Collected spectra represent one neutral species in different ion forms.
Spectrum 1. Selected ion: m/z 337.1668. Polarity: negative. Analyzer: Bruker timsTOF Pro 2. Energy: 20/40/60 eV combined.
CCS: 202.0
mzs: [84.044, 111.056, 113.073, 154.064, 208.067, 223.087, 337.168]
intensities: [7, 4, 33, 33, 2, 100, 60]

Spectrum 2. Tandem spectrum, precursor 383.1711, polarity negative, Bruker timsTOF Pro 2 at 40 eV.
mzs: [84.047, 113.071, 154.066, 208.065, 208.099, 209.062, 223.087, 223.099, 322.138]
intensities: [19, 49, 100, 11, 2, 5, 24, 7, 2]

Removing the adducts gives 338.1741 from 337.1668 as [M-H]-, 338.1729 from 383.1711 as [M+HCOO]-.
{"formula": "C19H22N4O2", "fragments": "from the [M-H]- precursor, 223.087 C14H11N2O-; 113.073 C5H9N2O-; 111.056 C5H7N2O-; 84.044 C4H6NO-", "smiles": "CC(NC(=O)N1CCNC(=O)C1C)c1ccc(-c2ccncc2)cc1", "name": "2-methyl-3-oxo-N-{1-[4-(pyridin-4-yl)phenyl]ethyl}piperazine-1-carboxamide"}
